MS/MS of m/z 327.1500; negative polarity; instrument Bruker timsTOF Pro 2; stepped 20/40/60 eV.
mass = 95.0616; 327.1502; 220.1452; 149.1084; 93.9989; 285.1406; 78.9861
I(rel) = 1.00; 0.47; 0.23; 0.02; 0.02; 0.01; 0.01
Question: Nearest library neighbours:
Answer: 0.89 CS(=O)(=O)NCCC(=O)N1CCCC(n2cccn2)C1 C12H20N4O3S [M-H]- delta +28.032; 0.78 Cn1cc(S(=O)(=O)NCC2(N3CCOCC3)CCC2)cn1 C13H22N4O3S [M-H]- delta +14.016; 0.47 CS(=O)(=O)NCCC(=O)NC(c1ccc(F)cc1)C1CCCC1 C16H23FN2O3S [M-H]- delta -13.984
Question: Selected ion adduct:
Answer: [M-H]-
Question: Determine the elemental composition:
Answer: C14H24N4O3S
Question: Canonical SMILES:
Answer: Cc1cc(C)n(C2CCCN(C(=O)CCNS(C)(=O)=O)C2)n1
